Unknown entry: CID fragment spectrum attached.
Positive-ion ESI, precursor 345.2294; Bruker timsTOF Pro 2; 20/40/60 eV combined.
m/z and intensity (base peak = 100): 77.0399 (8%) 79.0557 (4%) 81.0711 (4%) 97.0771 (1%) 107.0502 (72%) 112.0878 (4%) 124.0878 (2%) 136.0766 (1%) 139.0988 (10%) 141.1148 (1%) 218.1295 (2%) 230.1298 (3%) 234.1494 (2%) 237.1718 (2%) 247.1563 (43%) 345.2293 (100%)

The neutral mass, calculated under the [M+H]+ assumption, is 345.2294 - 1.0073 = 344.2221 Da.
Of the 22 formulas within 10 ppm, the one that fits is C19H28N4O2 (+2.6 ppm, RDBE 8).
Fragment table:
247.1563 C13H19N4O+, loss of C6H10O
139.0988 C6H11N4+, loss of C13H18O2
112.0878 C5H10N3+, loss of C14H19NO2
107.0502 C7H7O+, loss of C12H22N4O
81.0711 C6H9+, loss of C13H20N4O2
79.0557 C6H7+, loss of C13H22N4O2
77.0399 C6H5+, loss of C13H24N4O2; phenyl
Pieces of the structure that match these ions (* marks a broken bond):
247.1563 *N(Cc1cccc(O)c1)Cc1n[nH]c(C(C)C)n1
139.0988 *N(*)Cc1n[nH]c(C(C)C)n1
112.0878 *c1n[nH]c(C(C)C)n1
107.0502 *Cc1cccc(O)c1
The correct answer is 3-[({[5-(propan-2-yl)-1H-1,2,4-triazol-3-yl]methyl}[(1r,4r)-4-hydroxycyclohexyl]amino)methyl]phenol, C19H28N4O2, SMILES CC(C)c1nc(CN(Cc2cccc(O)c2)C2CCC(O)CC2)n[nH]1.
